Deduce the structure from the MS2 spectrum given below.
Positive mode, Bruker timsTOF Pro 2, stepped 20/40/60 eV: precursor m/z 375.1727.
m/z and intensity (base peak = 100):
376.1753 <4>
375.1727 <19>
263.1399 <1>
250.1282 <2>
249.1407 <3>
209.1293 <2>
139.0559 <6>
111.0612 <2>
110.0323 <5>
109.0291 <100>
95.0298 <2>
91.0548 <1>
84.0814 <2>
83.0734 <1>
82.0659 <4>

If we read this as [M+H]+, the neutral should be 375.1727 - 1.0073 = 374.1654 Da.
92 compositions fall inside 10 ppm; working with C20H23FN2O4 (+3.3 ppm; RDBE 10).
Proposed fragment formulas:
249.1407 C14H18FN2O+, loss of C6H6O3
139.0559 C8H8FO+, loss of C12H16N2O3
82.0659 C5H8N+, loss of C15H16FNO4
Structural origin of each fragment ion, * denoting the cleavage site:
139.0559 *C(C)Oc1cccc(F)c1
82.0659 *C1CCN(*)CC1
The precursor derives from N-{1-[2-(3-fluorophenoxy)propanoyl]piperidin-4-yl}-2-methylfuran-3-carboxamide (C20H23FN2O4), SMILES Cc1occc1C(=O)NC1CCN(C(=O)C(C)Oc2cccc(F)c2)CC1.
